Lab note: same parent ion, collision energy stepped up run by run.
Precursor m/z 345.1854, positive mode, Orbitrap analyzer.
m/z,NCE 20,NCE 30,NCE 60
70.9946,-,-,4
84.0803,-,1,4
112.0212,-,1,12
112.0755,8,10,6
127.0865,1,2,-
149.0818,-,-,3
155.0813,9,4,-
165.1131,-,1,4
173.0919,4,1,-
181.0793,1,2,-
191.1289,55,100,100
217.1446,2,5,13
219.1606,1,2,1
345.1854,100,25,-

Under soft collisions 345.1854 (C17H25N6S+) leads; under hard collisions 191.1289 (C10H15N4+) leads.
1. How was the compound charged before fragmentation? [M+H]+
2. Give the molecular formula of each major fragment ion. 217.1446 C12H17N4+, 191.1289 C10H15N4+, 112.0212 C5H6NS+
3. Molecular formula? C17H24N6S
4. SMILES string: Cc1nc(CN2CCN(c3nccc(N4CCCC4)n3)CC2)cs1
